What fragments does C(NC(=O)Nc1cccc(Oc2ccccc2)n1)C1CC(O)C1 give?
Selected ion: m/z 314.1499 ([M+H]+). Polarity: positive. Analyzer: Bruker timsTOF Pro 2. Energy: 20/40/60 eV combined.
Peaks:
77.040 ... 4 = C6H5+
91.030 ... 3 = C5H3N2+
93.046 ... 26 = C5H5N2+
102.092 ... 4 = C5H12NO+
115.055 ... 8
119.025 ... 3 = C6H3N2O+
142.066 ... 4 = C10H8N+
170.061 ... 37 = C11H8NO+
187.088 ... 87 = C11H11N2O+
213.067 ... 76 = C12H9N2O2+
230.093 ... 3 = C12H12N3O2+
314.150 ... 100 = C17H20N3O3+
Ion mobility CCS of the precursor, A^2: 181.8
